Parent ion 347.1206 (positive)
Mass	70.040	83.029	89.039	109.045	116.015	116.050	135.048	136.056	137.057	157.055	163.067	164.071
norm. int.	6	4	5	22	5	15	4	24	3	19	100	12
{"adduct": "[M+H]+", "candidate_formulas": "C14H15FN8S (+2.5 ppm), C26H15F (-7.1 ppm), C11H21F2N2O6P (+8.1 ppm), C16H18N4O3S (+9.7 ppm); 89 CHNOPSFCl formulas within 10 ppm", "formula": "C14H15FN8S", "rdbe": "11", "groups": "thioether; benzene ring; aryl fluoride", "smiles": "Cc1ccc(F)c(-n2nnnc2CSc2nnc(N)n2C2CC2)c1", "instrument": "Bruker timsTOF Pro 2", "collision_energy": "40 eV", "ccs": "181.5"}
